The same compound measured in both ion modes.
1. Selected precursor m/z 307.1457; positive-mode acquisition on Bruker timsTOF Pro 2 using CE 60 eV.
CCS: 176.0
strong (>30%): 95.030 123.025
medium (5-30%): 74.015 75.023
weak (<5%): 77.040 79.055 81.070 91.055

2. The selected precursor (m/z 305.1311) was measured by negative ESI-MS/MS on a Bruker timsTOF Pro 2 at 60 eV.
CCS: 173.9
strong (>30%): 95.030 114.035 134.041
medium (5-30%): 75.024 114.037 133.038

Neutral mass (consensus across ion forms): 306.1384 from 307.1457 as [M+H]+, 306.1384 from 305.1311 as [M-H]-
FORMULA: C16H19FN2O3
FRAGMENTS: from the [M+H]+ precursor, 123.025 C7H4FO+; 95.030 C6H4F+; 79.055 C6H7+; 75.023 C6H3+; 74.015 C6H2+
NAME: 3-fluoro-N-(2-{7-oxa-2-azaspiro[3.5]nonan-2-yl}-2-oxoethyl)benzamide
SMILES: O=C(NCC(=O)N1CC2(CCOCC2)C1)c1cccc(F)c1
